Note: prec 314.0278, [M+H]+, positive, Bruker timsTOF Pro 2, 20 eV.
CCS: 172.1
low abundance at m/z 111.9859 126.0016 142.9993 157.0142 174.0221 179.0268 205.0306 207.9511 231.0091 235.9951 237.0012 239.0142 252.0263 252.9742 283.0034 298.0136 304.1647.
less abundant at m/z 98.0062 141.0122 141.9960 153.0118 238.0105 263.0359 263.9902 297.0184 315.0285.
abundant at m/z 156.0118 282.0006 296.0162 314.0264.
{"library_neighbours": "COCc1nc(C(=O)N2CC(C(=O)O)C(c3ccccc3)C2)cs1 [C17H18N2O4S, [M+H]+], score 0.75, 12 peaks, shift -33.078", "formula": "C11H11N3O4S2", "smiles": "COCc1nc(C(=O)NCc2nc(C(=O)O)cs2)cs1", "name": "2-({[2-(methoxymethyl)-1,3-thiazol-4-yl]formamido}methyl)-1,3-thiazole-4-carboxylic acid"}
